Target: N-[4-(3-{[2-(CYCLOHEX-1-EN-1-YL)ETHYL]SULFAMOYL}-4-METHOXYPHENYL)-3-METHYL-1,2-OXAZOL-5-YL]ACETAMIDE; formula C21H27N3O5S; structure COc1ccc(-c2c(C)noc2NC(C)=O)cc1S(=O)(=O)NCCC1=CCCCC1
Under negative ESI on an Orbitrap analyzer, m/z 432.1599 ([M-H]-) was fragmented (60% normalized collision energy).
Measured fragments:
large: 41.9980 [CNO-]; 108.0210; 155.9878; 156.9958; 305.0956 [C15H17N2O3S-]
medium: 63.9618 [O2S-]; 64.9697 [HO2S-]; 79.9570 [O3S-]; 130.0654; 144.0445; 145.0527; 188.0585; 194.0270; 315.1152
